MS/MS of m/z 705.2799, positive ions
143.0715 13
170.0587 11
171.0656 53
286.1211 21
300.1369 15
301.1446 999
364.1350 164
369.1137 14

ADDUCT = [2M+Na]+
FORMULA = C20H23NO2S
FRAGMENTS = 364.1350 C20H23NNaO2S+
SMILES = Cc1c(CS(C)=O)cccc1NC(=O)C1CCCc2ccccc21
NAME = N-[3-(methanesulfinylmethyl)-2-methylphenyl]-1,2,3,4-tetrahydronaphthalene-1-carboxamide
INSTRUMENT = Bruker timsTOF Pro 2
COLLISION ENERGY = 60 eV
CCS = 257.0
